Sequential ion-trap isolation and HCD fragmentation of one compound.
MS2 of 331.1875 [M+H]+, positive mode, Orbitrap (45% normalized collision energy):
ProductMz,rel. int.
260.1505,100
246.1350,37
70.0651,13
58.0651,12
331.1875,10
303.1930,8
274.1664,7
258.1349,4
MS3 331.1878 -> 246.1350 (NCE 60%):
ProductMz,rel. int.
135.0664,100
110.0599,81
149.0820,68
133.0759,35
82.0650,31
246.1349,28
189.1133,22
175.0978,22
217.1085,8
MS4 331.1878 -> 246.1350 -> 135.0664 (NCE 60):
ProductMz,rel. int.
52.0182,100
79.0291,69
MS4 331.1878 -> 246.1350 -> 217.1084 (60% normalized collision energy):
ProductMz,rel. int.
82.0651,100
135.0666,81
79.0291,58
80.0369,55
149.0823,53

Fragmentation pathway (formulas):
C16H23N6O2+ -(C4H7NO)-> C12H16N5O+ -(C6H9NO)-> C6H7N4+
C16H23N6O2+ -(C4H7NO)-> C12H16N5O+ -(CH3N)-> C11H13N4O+
FORMULA	C16H22N6O2
SMILES	CN1CCN(c2cc(N3CCC4(CNC(=O)C4)C3)ncn2)CC1=O
